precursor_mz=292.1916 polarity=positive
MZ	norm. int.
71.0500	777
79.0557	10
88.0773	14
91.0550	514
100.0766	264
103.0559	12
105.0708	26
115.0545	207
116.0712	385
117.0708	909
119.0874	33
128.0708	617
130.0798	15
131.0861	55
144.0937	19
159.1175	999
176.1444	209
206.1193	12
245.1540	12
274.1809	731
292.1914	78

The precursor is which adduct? [M+H]+
Which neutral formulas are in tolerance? C10H25N7OS (+0.7 ppm), C17H25NO3 (+3.0 ppm), C12H23F2N5O (-9.4 ppm); 10 CHNOPSFCl formulas within 10 ppm
Top-ranked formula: C17H25NO3
MS2 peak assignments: 274.1809 C17H24NO2+; 159.1175 C12H15+; 128.0708 C6H10NO2+; 117.0708 C9H9+; 71.0500 C4H7O+
Identify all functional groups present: amide, alcohol, benzene ring
Please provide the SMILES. CC(O)C(C)(CNC(=O)C1CCCO1)Cc1ccccc1
Instrument: Bruker timsTOF Pro 2
Energy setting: stepped 20/40/60 eV
